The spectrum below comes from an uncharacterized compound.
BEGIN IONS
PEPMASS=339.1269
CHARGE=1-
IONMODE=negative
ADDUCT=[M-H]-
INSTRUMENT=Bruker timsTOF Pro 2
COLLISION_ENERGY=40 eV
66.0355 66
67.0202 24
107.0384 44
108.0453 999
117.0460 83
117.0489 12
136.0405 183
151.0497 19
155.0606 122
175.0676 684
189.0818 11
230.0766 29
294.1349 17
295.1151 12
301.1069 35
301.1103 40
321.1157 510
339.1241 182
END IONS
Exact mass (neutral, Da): 340.1336. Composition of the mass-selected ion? C18H16FN4O2-. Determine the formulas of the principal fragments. 321.1157 C18H14FN4O-, 175.0676 C10H8FN2-, 155.0606 C10H7N2-, 136.0405 C7H6NO2-, 108.0453 C6H6NO-. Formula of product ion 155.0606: C10H7N2-. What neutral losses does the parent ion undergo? H2O (water) to 321.1157. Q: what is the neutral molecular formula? C18H17FN4O2. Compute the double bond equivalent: 12. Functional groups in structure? amide; benzene ring; pyridine; imidazole; aryl fluoride. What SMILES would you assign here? Cc1ccc(C(=O)NCc2ccc(-n3ccnc3C)c(F)c2)c(=O)[nH]1.
